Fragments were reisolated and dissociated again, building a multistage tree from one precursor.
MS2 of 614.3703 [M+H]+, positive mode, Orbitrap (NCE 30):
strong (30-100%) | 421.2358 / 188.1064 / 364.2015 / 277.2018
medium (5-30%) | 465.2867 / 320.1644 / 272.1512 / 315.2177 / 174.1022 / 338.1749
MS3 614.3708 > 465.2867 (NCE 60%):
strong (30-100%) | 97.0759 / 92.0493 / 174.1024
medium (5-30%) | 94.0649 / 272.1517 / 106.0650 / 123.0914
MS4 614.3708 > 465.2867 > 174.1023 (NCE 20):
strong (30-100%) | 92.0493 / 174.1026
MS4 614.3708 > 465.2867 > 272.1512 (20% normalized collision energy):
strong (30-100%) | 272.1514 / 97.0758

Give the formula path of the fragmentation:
C36H48N5O4+ -(C9H11NO)-> C27H37N4O3+ -(C17H25NO3)-> C10H12N3+
C36H48N5O4+ -(C9H11NO)-> C27H37N4O3+ -(C11H17N2O)-> C16H20N2O2+
formula	C36H47N5O4
class	Amino acids, peptides, and analogues
smiles	CC(C)(C)NC(=O)C1CN(Cc2cccnc2)CCN1CC(O)CC(Cc1ccccc1)C(=O)NC1c2ccccc2CC1O
name	indinavir
